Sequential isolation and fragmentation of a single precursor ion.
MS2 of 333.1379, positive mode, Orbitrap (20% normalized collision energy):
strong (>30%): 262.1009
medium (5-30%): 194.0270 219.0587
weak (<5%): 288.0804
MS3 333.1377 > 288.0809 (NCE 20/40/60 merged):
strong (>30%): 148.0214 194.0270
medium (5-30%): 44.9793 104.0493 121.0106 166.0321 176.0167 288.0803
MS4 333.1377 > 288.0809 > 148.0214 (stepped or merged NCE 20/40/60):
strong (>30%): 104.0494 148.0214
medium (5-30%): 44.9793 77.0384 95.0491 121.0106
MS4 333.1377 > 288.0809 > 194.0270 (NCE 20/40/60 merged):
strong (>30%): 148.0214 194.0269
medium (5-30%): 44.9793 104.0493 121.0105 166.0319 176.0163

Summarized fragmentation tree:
C16H21N4O2S+ -(C2H7N)-> C14H14N3O2S+ -(C6H8N2O2)-> C8H6NS+
adduct: [M+H]+
formula: C16H20N4O2S
smiles: CCNC(=O)N1CCN(C(=O)c2nsc3ccc(C)cc23)CC1
